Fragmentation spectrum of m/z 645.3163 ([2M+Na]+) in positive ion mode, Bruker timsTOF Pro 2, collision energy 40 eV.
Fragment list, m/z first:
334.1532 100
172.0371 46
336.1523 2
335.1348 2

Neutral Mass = 311.1634
Precursor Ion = C36H42N6NaO4+
Fragments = 334.1532 C18H21N3NaO2+, 172.0371 C8H7NNaO2+
Formula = C18H21N3O2
Rdbe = 10
Groups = amide; aniline nitrogen; benzene ring; pyridine
Smiles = CCN1CCN(C(=O)c2c(C)cc(C)[nH]c2=O)c2ccccc21
Name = 3-(4-ethyl-1,2,3,4-tetrahydroquinoxaline-1-carbonyl)-4,6-dimethyl-1,2-dihydropyridin-2-one
